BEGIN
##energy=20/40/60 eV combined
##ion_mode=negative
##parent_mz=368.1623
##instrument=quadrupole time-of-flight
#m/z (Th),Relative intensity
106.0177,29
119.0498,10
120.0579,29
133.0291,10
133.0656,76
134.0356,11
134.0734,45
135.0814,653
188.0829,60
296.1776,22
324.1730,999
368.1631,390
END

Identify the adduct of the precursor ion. [M-H]-. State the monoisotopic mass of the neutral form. 369.1689. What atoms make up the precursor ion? C20H22N3O4-. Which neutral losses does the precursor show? CO2 (carbon dioxide) to 324.1730. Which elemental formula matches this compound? C20H23N3O4. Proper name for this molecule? 5-{4-[4-(propan-2-yl)phenoxy]piperidine-1-carbonyl}pyrazine-2-carboxylic acid. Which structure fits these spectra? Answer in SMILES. C1CN(C(=O)c2cnc(C(=O)O)cn2)CCC1Oc1ccc(C(C)C)cc1.
